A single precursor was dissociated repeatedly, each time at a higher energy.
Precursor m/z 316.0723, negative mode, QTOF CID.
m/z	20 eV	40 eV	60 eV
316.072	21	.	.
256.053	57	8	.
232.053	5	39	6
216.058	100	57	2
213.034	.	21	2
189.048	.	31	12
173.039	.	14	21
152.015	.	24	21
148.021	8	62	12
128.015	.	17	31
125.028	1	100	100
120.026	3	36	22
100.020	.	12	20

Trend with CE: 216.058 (C11H7FN3O-) dominant early, 125.028 (C6H4FNO-) dominant late.
Adduct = [M-H]-
Fragments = 256.053 C13H7FN3O2-, 232.053 C11H7FN3O2-, 216.058 C11H7FN3O-, 189.048 C10H6FN2O-, 152.015 C7H3FNO2-, 148.021 C8H3FNO-, 125.028 C6H4FNO-, 120.026 C7H3FN-
Formula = C13H11F4N3O2
Smiles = [nH]1nc(C)cc1C(=O)Nc1ccc(F)cc1OCC(F)(F)F
Name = N-[4-fluoro-2-(2,2,2-trifluoroethoxy)phenyl]-3-methyl-1H-pyrazole-5-carboxamide
